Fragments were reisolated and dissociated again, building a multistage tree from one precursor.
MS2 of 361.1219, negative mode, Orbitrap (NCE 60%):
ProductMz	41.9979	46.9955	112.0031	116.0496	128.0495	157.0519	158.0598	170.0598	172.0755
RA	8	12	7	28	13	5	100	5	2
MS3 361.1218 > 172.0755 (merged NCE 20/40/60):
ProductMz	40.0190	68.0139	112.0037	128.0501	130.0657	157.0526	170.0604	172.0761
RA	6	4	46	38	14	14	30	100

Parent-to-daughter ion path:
C18H21N2O4S- -(C7H11NO3S)-> C11H10NO-
- Selected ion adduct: [M-H]-
- MolecularFormula: C18H22N2O4S
- What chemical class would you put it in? Amino acids, peptides, and analogues
- Proposed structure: O=C(OC)C(CCSC)NC(=O)Cn1cc(C(C)=O)c2ccccc21
